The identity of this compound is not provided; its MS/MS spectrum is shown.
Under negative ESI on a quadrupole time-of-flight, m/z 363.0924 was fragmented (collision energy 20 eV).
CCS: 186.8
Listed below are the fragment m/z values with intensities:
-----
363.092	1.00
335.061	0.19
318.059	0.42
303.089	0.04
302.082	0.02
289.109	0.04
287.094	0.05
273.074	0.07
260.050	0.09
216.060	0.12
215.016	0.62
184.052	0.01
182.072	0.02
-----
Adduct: [M-H]-
Fragments: 289.109 C17H13N4O-; 287.094 C17H11N4O-
Formula: C19H16N4O2S
Name: 6-{[(2-hydroxyethyl)sulfanyl]methyl}-3-phenyl-2H-[1,2,4]triazino[2,3-c]quinazolin-2-one
Smiles: O=c1nc2c3ccccc3nc(CSCCO)n2nc1-c1ccccc1
